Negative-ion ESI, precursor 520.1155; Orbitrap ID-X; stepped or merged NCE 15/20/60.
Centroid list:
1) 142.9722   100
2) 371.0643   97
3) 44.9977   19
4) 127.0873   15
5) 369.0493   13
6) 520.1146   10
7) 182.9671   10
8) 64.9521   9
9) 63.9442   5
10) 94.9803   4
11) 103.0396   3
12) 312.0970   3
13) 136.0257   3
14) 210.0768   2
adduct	[M+HCOO]-
neutral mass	475.1189
formula	C20H30ClN3O2S3
fragments	369.0493 C16H18ClN2O2S2-, 182.9671 C8H4ClOS-, 142.9722 C6H4ClS-, 127.0873 C6H11N2O-, 64.9521 HS2-
groups	amide; tertiary amine; thioether; benzene ring; piperidine; aryl chloride
smiles	CN(C)CCSSCCNC(=O)C1CCN(C(=O)CSc2ccc(Cl)cc2)CC1
name	6H05
